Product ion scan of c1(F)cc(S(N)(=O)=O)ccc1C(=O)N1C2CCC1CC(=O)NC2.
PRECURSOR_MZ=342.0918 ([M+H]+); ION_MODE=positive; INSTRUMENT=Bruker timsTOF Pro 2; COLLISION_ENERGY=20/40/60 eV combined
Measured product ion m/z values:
strong, over 30%:
342.0921,325.0689,324.0818,300.0817,201.9972,139.0193,138.0350
medium, 5 to 30%:
219.0239,82.0657,79.0546,77.0393
Collision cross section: 182.0
